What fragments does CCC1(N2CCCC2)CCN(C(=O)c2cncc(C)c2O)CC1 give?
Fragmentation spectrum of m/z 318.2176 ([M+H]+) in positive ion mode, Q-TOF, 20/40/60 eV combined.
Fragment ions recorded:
peakList <- data.frame(mz = c(92.050, 95.086, 108.045, 112.113, 136.040, 153.067, 165.067, 247.145, 318.218),
  intensity = c(45, 27, 51, 64, 999, 77, 391, 520, 488))
Ion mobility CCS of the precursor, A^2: 172.8
